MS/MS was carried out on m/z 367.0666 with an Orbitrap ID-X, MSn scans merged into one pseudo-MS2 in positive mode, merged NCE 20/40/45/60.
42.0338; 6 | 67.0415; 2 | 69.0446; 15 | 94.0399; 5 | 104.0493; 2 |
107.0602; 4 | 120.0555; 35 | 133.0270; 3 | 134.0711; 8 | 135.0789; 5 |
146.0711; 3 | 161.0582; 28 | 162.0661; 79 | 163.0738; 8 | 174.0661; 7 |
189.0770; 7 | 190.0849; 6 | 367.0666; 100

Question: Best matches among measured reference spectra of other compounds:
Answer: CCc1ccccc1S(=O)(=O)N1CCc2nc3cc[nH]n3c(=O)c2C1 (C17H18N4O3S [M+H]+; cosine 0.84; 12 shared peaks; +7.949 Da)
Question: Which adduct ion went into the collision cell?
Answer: [M+H]+
Question: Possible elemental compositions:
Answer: C10H19Cl2F2N4O2P (+0.7 ppm), C15H12F2N4O3S (-1.3 ppm), C10H15FN6O4S2 (+3.6 ppm); 78 CHNOPSFCl formulas within 5 ppm
Question: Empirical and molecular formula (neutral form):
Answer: C15H12F2N4O3S
Question: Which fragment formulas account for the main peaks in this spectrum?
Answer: 189.0770 C9H9N4O+, 174.0661 C9H8N3O+, 163.0738 C8H9N3O+, 162.0661 C8H8N3O+, 161.0582 C8H7N3O+, 134.0711 C7H8N3+, 120.0555 C6H6N3+, 42.0338 C2H4N+
Question: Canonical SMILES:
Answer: O=c1c2c(nc3cc[nH]n13)CCN(S(=O)(=O)c1cc(F)cc(F)c1)C2
Question: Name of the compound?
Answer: 7-[(3,5-difluorophenyl)sulfonyl]-5,6,7,8-tetrahydropyrazolo[1,5-a]pyrido[4,3-d]pyrimidin-9(1H)-one
